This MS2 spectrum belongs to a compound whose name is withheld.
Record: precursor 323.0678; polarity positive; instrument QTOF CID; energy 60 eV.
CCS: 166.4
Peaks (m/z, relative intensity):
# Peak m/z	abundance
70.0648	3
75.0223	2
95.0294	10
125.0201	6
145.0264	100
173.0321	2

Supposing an [M+H]+ ion, M works out to 323.0678 - 1.0073 = 322.0605 Da.
Taking C12H13F3N2O3S from the 95 candidates at 10 ppm (+1.9 ppm error, RDBE 6).
Fragment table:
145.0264 C7H4F3+, loss of C5H10N2O3S
125.0201 C7H3F2+, loss of C5H11FN2O3S
70.0648 C4H8N+, loss of C8H6F3NO3S
Bond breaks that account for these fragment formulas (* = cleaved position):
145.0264 *c1cccc(C(F)(F)F)c1
70.0648 *CN(*)CC=C
Answer: C12H13F3N2O3S, C=CCN(CC(N)=O)S(=O)(=O)c1cccc(C(F)(F)F)c1
